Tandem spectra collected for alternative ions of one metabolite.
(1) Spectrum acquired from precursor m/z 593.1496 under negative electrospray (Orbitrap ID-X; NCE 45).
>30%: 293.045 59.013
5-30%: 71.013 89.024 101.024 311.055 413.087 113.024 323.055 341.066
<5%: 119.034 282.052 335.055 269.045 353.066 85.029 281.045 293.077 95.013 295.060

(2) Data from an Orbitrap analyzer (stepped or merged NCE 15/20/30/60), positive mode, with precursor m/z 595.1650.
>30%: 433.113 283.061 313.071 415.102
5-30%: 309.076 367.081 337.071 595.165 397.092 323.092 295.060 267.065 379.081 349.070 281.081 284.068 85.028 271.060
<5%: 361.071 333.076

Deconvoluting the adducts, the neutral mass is 594.1569 from 593.1496 as [M-H]-, 594.1577 from 595.1650 as [M+H]+.
Proposed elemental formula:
C27H30O15
Main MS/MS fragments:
from the [M+H]+ precursor, 433.113 C21H21O10+; 415.102 C21H19O9+; 313.071 C17H13O6+; 309.076 C18H13O5+; 283.061 C16H11O5+
Into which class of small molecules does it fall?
Flavonoids
What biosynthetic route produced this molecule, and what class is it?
Shikimates and Phenylpropanoids / Flavonoids / Flavones
Write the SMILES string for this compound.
Oc1ccc(-c2cc(=O)c3c(O)c(C4OC(CO)C(O)C(O)C4OC4OC(CO)C(O)C(O)C4O)c(O)cc3o2)cc1
Best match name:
Meloside A
Taxa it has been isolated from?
Cucumis sativus, Cucumis melo
